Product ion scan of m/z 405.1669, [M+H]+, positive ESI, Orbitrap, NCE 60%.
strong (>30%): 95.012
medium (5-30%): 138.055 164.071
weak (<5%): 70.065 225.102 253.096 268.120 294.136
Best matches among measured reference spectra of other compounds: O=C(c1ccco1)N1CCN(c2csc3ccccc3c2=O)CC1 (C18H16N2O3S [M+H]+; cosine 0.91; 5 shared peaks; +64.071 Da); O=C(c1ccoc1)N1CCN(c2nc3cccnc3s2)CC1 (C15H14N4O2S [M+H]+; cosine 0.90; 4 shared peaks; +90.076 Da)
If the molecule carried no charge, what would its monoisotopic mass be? 404.1597
Based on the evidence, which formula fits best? C21H20N6O3
Peak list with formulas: 268.120 C14H14N5O+, 164.071 C9H10NO2+, 138.055 C7H8NO2+, 95.012 C5H3O2+
Can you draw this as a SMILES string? COc1ccc(-n2ncc3c(N4CCN(C(=O)c5ccco5)CC4)ncnc32)cc1
